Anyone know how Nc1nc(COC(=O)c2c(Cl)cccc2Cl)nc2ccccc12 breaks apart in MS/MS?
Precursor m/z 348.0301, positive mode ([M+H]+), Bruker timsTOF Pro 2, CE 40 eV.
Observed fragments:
dominant, > 30 %	172.9559 [C7H3Cl2O+]
intermediate, 5–30 %	158.0716 [C9H8N3+]; 144.9610 [C6H3Cl2+]; 129.0451 [C8H5N2+]
Ion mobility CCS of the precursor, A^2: 174.0
